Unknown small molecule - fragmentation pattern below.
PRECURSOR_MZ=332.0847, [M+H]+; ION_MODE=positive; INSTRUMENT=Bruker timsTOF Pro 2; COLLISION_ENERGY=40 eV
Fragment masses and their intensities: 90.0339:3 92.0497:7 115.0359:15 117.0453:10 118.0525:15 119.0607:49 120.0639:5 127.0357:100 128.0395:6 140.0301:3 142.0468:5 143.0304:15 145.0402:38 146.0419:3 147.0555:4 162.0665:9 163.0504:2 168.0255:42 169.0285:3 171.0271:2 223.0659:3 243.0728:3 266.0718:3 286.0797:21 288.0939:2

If [M+H]+ is correct, the neutral compound is 332.0847 - 1.0073 = 331.0774 Da.
Elemental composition C16H11F2N3O3 (+1.7 ppm, RDBE 12), picked from 76 formulas within 10 ppm.
Breaking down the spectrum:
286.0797 C15H10F2N3O+, loss of formic acid (or H2O + CO) (CH2O2)
168.0255 C8H4F2NO+, loss of C8H8N2O2
145.0402 C8H5N2O+, loss of C8H7F2NO2
127.0357 C7H5F2+, loss of C9H7N3O3
119.0607 C7H7N2+, loss of C9H5F2NO3
Fragment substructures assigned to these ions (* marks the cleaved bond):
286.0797 *C(NC(=O)c1ccc2[nH]ncc2c1)c1cc(F)ccc1F
145.0402 *C(=O)c1ccc2[nH]ncc2c1
127.0357 *C(*)c1cc(F)ccc1F
119.0607 *c1ccc2[nH]ncc2c1
The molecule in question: 2-(2,5-difluorophenyl)-2-[(1H-indazol-5-yl)formamido]acetic acid (C16H11F2N3O3), SMILES O=C(NC(C(=O)O)c1cc(F)ccc1F)c1ccc2[nH]ncc2c1.
